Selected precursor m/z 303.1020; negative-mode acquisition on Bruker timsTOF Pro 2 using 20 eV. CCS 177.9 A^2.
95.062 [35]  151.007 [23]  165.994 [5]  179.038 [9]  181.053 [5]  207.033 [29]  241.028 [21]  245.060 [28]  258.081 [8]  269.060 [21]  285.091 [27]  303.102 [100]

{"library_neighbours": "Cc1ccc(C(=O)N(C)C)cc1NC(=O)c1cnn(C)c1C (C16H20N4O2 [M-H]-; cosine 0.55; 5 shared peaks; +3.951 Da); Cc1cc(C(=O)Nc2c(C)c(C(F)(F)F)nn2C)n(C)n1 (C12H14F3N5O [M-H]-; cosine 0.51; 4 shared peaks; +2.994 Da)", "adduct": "[M-H]-", "neutral_mass": "304.1091", "formula": "C15H17ClN4O", "fragments": "285.091 C15H14ClN4-; 245.060 C12H10ClN4-; 207.033 C10H8ClN2O-; 151.007 C7H4ClN2-; 95.062 C5H7N2-", "rdbe": "9", "groups": "amide, aniline nitrogen, benzene ring, pyrazole, aryl chloride", "smiles": "n1(CC)cc(C(=O)Nc2cc(Cl)ccc2NC2CC2)cn1"}
